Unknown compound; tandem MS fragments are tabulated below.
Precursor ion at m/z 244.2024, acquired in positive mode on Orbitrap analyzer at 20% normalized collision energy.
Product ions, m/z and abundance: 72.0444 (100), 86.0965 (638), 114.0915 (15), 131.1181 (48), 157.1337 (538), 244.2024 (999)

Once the [M+H]+ adduct is accounted for, M = 244.2024 - 1.0073 = 243.1951 Da.
C12H25N3O2 (+1.8 ppm, RDBE 2) is the single formula within the 5 ppm limit.
Fragment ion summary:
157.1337 C8H17N2O+, loss of morpholine (C4H9NO)
131.1181 C6H15N2O+, loss of C6H11NO
86.0965 C5H12N+, loss of C7H14N2O2; leucine/isoleucine immonium
72.0444 C3H6NO+, loss of C9H20N2O
Suggested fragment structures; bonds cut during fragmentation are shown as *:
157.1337 *CCNC(=O)C(N)C(C)CC
86.0965 *C(N)C(C)CC
72.0444 *CCNC(*)=O
Verdict: (2S,3S)-2-Amino-3-methyl-N-(2-morpholinoethyl)pentanamide, formula C12H25N3O2, SMILES CCC(C)C(N)C(=O)NCCN1CCOCC1.
